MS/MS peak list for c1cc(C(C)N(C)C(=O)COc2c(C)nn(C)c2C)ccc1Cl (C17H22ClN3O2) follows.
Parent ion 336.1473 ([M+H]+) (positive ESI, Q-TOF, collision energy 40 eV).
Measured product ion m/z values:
139.0314 100, 129.1029 4, 127.0871 13, 125.0716 13, 109.0762 5, 103.0546 41, 77.0385 4
Ion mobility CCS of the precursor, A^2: 176.3
